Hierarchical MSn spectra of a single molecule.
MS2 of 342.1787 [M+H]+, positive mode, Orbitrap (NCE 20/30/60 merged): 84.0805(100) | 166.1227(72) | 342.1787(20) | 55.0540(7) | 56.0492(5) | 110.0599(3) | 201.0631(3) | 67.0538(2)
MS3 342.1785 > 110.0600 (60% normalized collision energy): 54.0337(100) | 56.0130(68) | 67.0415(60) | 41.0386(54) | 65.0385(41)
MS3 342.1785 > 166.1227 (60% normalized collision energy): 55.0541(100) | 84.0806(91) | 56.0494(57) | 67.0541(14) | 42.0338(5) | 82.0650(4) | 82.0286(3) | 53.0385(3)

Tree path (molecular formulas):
C17H23F3N3O+ -(C11H15F3N2)-> C6H8NO+
C17H23F3N3O+ -(C7H7F3N2)-> C10H16NO+
Q: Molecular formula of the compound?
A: C17H22F3N3O
Q: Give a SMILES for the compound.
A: CN(c1ncccc1C(F)(F)F)C1CCCN(C(=O)CC2CC2)C1
